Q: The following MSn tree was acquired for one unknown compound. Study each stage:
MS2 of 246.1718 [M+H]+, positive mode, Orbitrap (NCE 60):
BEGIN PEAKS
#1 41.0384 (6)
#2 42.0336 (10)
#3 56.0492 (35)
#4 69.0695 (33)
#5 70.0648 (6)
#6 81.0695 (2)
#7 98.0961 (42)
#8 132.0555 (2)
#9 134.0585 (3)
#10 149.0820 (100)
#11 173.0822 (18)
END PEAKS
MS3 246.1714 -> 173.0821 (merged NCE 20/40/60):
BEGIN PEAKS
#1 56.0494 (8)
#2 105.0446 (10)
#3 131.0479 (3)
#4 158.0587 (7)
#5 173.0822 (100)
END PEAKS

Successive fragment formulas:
C13H20N5+ -(C4H11N)-> C9H9N4+
Give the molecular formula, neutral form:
C13H19N5
Predicted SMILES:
CC1CCNCC1N(C)c1ncnc2[nH]ccc12
